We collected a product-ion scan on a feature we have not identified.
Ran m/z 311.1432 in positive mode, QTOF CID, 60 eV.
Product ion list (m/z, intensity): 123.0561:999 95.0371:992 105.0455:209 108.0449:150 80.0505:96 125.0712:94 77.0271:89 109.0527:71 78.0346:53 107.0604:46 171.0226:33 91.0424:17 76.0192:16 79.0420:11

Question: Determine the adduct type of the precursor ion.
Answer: [M+H]+
Question: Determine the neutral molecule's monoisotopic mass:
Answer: 310.1351
Question: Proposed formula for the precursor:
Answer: C15H23N2O3S+
Question: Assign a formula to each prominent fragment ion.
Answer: 123.0561 C6H7N2O+; 105.0455 C6H5N2+; 95.0371 C5H5NO+
Question: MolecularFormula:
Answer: C15H22N2O3S
Question: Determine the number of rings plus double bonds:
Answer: 6
Question: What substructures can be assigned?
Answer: sulfonamide, pyridine
Question: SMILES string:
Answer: CC1(S(=O)(=O)NCc2ccc(OC3CCCC3)nc2)CC1
